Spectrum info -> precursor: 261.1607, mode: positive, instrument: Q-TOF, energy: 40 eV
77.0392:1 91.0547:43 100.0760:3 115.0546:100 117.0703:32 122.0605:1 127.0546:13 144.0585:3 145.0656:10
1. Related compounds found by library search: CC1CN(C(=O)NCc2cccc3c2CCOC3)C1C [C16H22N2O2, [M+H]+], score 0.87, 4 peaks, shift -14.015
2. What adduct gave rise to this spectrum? [M+H]+
3. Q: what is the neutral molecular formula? C15H20N2O2
4. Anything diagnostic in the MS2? 91.0547 = benzyl/tropylium
5. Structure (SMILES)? C#CCOc1ccccc1CNC(=O)N(C)C(C)C
